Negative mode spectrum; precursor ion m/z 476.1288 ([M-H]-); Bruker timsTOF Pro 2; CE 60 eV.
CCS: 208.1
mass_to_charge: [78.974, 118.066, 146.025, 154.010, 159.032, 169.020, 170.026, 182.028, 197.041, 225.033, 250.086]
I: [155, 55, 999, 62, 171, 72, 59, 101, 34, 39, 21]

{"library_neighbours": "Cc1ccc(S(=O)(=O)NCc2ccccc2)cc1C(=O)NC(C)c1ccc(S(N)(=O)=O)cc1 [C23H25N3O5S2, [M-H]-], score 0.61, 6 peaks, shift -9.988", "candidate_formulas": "C21H19F4N7S (+0.4 ppm), C25H23N3O5S (+0.5 ppm), C30H20FNO4 (-3.3 ppm), C17H34Cl2N3O4PS (-5.0 ppm); 329 CHNOPSFCl formulas within 10 ppm", "formula": "C25H23N3O5S", "rdbe": "16", "groups": "amide; imide; sulfonamide; benzene ring", "smiles": "NS(=O)(=O)c1ccc(CCNC(=O)C(Cc2ccccc2)N2C(=O)c3ccccc3C2=O)cc1"}
